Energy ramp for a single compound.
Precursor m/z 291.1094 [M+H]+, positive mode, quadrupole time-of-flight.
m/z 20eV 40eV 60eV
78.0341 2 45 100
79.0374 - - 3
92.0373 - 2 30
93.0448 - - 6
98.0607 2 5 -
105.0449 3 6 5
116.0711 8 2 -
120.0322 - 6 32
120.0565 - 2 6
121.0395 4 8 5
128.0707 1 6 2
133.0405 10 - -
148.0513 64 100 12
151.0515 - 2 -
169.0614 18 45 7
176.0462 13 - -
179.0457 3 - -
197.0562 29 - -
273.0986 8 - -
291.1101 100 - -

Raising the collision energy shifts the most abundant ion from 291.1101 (C13H15N4O4+) to 78.0341 (C5H4N+).
formula: C13H14N4O4
smiles: O=C(O)C1CCN(C(=O)Cn2nc3ccccn3c2=O)C1
name: 1-(2-{3-oxo-2H,3H-[1,2,4]triazolo[4,3-a]pyridin-2-yl}acetyl)pyrrolidine-3-carboxylic acid
